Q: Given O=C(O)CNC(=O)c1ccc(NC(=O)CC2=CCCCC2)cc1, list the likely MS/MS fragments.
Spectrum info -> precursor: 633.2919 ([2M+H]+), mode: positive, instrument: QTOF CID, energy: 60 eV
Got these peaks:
above 30% of base peak	120.044 [C7H6NO+]	146.023 [C8H4NO2+]	162.057 [C9H8NO2+]	170.082	242.117 [C15H16NO2+]
5-30%	121.066 [C8H9O+]
